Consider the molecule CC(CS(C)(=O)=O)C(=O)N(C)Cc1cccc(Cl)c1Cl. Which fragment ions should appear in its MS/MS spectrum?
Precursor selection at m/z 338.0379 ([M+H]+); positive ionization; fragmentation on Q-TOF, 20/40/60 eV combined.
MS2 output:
above 30% of base peak | 158.9771
5-30% | 338.0389; 190.0194; 149.0276; 123.0001
below 5% | 89.0396; 69.0345
CCS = 169.9
